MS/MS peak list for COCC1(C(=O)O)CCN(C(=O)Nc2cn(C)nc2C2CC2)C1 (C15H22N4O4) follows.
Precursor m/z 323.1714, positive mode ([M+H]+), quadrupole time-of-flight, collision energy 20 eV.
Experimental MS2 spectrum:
| m/z | rel. int. |
|---|---|
| 110.0605 | 13 |
| 138.1031 | 6 |
| 142.0866 | 12 |
| 160.0972 | 52 |
| 164.0821 | 76 |
| 323.1721 | 100 |
CCS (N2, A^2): 181.9
